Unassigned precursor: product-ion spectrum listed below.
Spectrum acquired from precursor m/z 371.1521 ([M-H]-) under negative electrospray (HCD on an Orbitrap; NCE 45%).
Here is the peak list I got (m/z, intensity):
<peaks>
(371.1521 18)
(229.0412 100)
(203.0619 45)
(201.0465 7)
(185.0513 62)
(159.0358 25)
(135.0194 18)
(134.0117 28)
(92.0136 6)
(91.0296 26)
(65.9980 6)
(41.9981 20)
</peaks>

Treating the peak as [M-H]- leaves a neutral of 371.1521 + 1.0073 = 372.1594 Da.
The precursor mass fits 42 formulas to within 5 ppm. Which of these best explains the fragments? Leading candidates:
C19H21FN4O3 -1.1 ppm, 100%
C10H23F2N8O3P -1.4 ppm, 87%
C20H25N2O3P -2.4 ppm, 75%
C12H21FN10OS -2.9 ppm, 87%
Most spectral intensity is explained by C19H21FN4O3; it sits at -1.1 ppm with RDBE 11.
Explained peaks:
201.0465 C11H6FN2O-, loss of C8H14N2O2
185.0513 C11H6FN2-, loss of C8H14N2O3
135.0194 C6H3N2O2-, loss of C13H17FN2O
134.0117 C6H2N2O2-, loss of C13H18FN2O
92.0136 C5H2NO-, loss of C14H18FN3O2
91.0296 C5H3N2-, loss of C14H17FN2O3
65.9980 C3NO-, loss of C16H20FN3O2
41.9981 CNO-, loss of C18H20FN3O2; cyanate
Taken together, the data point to O=C(Nc1ccc(Oc2ccc(F)cc2)nc1)N1CCN2CCOCC2C1 (C19H21FN4O3).
